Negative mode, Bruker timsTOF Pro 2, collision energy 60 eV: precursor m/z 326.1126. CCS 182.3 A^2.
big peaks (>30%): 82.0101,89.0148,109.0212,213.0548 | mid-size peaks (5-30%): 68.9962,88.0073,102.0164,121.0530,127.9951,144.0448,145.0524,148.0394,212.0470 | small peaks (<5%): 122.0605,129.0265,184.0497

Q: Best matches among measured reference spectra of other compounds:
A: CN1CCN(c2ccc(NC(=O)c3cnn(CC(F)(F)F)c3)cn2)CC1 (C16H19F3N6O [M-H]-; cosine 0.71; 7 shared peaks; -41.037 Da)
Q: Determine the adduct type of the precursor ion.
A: [M-H]-
Q: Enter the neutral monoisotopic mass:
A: 327.1195
Q: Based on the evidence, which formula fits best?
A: C15H16F3N3O2
Q: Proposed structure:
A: CCOc1cc(NC(=O)c2cnn(CC(F)(F)F)c2)ccc1C
